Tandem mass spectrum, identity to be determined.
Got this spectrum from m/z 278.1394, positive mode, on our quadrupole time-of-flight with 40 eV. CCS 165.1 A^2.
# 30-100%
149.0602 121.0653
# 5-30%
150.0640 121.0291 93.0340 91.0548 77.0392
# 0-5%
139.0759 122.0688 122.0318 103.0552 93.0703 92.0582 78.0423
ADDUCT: [M+H]+
FORMULA: C15H19NO4
GROUPS: carboxylic acid; amide; benzene ring; pyrrolidine
SMILES: CCOc1cccc(C(=O)N2CCC(C)(C(=O)O)C2)c1
